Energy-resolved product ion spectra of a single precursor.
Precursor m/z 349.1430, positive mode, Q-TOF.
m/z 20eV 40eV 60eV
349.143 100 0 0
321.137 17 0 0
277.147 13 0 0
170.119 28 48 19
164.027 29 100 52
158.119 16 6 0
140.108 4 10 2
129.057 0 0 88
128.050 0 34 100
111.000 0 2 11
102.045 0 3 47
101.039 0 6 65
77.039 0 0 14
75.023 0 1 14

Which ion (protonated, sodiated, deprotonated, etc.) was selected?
[M+H]+
Formula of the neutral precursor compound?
C17H21ClN4O2
Canonical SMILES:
C1(C)C(C(=O)O)CCC(C)N1Cc1cn(-c2ccc(Cl)cc2)nn1
